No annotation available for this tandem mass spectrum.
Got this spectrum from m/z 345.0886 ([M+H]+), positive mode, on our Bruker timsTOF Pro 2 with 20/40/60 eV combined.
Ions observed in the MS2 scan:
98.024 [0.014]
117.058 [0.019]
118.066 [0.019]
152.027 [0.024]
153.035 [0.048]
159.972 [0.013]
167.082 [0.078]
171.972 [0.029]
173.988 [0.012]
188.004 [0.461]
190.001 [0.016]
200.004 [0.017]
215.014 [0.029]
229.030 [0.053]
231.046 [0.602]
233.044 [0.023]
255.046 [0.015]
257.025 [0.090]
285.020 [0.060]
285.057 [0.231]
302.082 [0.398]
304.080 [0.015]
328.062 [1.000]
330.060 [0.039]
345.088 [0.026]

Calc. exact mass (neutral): 344.0807
Calculated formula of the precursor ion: C14H19Cl2N4O2+
Q: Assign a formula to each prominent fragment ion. 328.062 C14H16Cl2N3O2+; 302.082 C13H18Cl2N3O+; 285.057 C13H15Cl2N2O+; 231.046 C10H13Cl2N2+; 188.004 C8H8Cl2N+
NEUTRAL_LOSSES: H3N (ammonia) to 328.062; CHNO (isocyanic acid) to 302.082
Identify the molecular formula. C14H18Cl2N4O2
Count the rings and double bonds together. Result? 7
SMILES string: C(CC(=O)N1CCN(c2c(Cl)cccc2Cl)CC1)NC(N)=O
